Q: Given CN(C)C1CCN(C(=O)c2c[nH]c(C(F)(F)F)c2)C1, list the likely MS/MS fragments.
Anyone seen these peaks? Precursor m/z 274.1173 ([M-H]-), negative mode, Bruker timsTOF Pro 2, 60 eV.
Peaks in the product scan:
peakList = {133.0147: (100.0, "C5H2F3N-"), 114.0160: (13.6, "C5H2F2N-"), 161.0085: 9.5, 189.0264: 9.5, 74.0041: (5.8, "C5N-"), 229.0587: (5.2, "C10H8F3N2O-"), 159.0161: (3.5, "C6H2F3N2-"), 189.0480: (2.4, "C10H6FN2O-")}
CCS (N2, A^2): 163.3
